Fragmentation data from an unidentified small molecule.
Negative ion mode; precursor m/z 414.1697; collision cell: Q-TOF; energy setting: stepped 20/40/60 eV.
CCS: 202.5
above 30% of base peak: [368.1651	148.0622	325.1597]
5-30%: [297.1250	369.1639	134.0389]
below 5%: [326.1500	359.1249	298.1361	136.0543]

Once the [M+HCOO]- adduct is accounted for, M = 414.1697 - 44.9982 = 369.1715 Da.
Accurate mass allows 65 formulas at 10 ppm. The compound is C18H20FN7O (+0.4 ppm, 12 rings plus double bonds).
Peak-by-peak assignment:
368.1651 C18H19FN7O-, loss of formic acid from the adduct (CH2O2)
325.1597 C17H18FN6-, loss of C2H3NO3
148.0622 C6H6N5-, loss of C13H15FN2O3
Interpreted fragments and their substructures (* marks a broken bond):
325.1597 *C(c1ccc(F)cc1)N1CCN(c2ncnc3c2cnn3C)CC1
148.0622 *N(*)c1ncnc2c1cnn2C
The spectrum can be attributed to 2-(4-fluorophenyl)-2-(4-{1-methyl-1H-pyrazolo[3,4-d]pyrimidin-4-yl}piperazin-1-yl)acetamide, C18H20FN7O, Cn1ncc2c(N3CCN(C(C(N)=O)c4ccc(F)cc4)CC3)ncnc21.
